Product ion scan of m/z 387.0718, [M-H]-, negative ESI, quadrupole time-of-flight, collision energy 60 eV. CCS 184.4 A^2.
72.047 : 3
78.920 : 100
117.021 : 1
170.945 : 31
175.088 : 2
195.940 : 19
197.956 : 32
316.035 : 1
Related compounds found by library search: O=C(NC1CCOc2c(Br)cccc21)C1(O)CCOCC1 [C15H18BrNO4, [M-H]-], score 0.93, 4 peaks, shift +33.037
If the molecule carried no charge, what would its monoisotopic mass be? 388.0786
What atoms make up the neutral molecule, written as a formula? C19H21BrN2O2
rdbe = 10
Compound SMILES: c12cc(Br)ccc1OCCC2NC(=O)C(C)C(N)c1ccccc1
